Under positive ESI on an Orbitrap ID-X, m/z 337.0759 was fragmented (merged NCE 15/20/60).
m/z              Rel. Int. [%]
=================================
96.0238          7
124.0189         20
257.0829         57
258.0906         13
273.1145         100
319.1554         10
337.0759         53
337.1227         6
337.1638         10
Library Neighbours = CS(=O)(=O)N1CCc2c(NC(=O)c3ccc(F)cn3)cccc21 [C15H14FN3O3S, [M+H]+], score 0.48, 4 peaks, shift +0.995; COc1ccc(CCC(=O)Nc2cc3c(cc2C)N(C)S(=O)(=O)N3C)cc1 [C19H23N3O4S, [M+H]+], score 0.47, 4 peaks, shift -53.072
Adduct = [M+H]+
Formula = C14H13FN4O3S
Fragments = 273.1145 C14H14FN4O+, 257.0829 C13H10FN4O+, 124.0189 C6H3FNO+
Smiles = CN1c2ccc(NC(=O)c3cncc(F)c3)cc2N(C)S1(=O)=O
